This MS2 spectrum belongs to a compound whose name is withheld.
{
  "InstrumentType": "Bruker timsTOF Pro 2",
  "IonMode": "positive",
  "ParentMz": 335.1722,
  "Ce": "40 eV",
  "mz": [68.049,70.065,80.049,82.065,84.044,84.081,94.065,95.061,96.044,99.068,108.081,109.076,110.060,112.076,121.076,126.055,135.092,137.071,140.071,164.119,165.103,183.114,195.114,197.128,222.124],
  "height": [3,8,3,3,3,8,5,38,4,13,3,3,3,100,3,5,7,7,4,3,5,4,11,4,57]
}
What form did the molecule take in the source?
[M+H]+
Give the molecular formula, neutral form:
C16H22N4O4
Detected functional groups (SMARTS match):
methoxy; tertiary amine; morpholine
Propose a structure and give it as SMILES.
COCc1cc(CN2CC(C)OC(c3nc(C4CC4)no3)C2)no1
